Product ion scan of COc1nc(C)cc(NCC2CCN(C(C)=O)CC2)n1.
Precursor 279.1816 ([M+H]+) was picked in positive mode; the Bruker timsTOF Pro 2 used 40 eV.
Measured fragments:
# +++ (>30%)
98.0969 [C6H12N+], 140.0822 [C6H10N3O+]
# ++ (5-30%)
123.0556 [C6H7N2O+], 138.0666 [C6H8N3O+], 152.0821 [C7H10N3O+], 206.1293 [C11H16N3O+], 279.1825 [C14H23N4O2+]
# + (<5%)
81.0704 [C6H9+], 109.0401 [C5H5N2O+], 126.0667 [C5H8N3O+], 153.0896, 154.1231, 164.0826 [C8H10N3O+], 220.1451 [C12H18N3O+]
